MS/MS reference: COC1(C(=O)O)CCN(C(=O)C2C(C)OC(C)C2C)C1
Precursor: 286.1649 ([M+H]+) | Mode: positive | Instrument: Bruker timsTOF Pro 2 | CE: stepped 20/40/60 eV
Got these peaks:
286.165:100; 146.082:89; 97.065:88; 268.155:43; 100.076:34; 242.139:32; 172.061:23; 95.086:17; 144.066:14; 141.092:7; 123.081:6; 172.098:5
